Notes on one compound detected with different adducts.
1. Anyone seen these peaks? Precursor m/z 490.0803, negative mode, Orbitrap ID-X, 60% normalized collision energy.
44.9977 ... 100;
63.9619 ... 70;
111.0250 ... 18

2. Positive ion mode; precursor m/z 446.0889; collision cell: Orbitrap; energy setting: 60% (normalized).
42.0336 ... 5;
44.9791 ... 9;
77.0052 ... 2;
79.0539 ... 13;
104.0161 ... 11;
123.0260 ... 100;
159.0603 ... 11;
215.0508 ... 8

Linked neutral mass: 445.0821 from 490.0803 as [M+HCOO]-; 445.0816 from 446.0889 as [M+H]+
What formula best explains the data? C22H20FNO4S2. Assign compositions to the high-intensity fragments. from the [M+HCOO]- precursor, 111.0250 C6H4FO-, 63.9619 O2S-. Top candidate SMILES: O=C(c1cccc(Oc2ccc(F)cc2)c1)N1CCC(c2cccs2)S(=O)(=O)CC1.
